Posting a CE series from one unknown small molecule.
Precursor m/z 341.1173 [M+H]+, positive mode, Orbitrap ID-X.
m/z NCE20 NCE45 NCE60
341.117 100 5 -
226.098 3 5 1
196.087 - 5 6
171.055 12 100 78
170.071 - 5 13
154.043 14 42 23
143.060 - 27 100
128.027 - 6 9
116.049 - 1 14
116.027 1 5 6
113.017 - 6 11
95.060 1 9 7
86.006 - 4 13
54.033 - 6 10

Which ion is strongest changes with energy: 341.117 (C16H17N6OS+) at the low end, 143.060 (C9H7N2+) at the high end.
1. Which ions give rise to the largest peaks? 171.055 C10H7N2O+, 170.071 C10H8N3+, 154.043 C6H8N3S+, 143.060 C9H7N2+, 116.049 C8H6N+, 113.017 C4H5N2S+, 54.033 C3H4N+
2. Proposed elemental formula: C16H16N6OS
3. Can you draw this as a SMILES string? Cc1nnc(N2CC(NC(=O)c3cccc(-n4cccn4)c3)C2)s1
